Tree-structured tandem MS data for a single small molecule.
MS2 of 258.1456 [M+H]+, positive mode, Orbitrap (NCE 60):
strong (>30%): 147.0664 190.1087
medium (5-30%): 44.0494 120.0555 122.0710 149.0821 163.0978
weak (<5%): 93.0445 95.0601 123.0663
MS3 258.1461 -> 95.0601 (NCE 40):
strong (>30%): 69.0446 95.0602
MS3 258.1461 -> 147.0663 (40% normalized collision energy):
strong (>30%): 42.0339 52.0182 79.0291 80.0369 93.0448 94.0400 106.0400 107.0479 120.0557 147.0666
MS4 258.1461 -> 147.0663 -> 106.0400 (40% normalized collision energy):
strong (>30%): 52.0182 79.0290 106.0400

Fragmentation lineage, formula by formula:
C12H16N7+ -(C7H9N5)-> C5H7N2+
C12H16N7+ -(C5H9N3)-> C7H7N4+ -(C2H3N)-> C5H4N3+
FORMULA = C12H15N7
SMILES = Cc1nc(NCCn2cccn2)c2cnn(C)c2n1
